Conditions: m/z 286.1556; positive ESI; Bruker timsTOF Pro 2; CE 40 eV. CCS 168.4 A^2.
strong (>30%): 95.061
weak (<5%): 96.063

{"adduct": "[M+H]+", "neutral_mass": "285.1477", "formula": "C16H19N3O2", "groups": "carboxylic acid; tertiary amine; benzene ring; pyrrolidine; pyrazole", "smiles": "Cn1cc(CN2CCC(C(=O)O)(c3ccccc3)C2)cn1"}
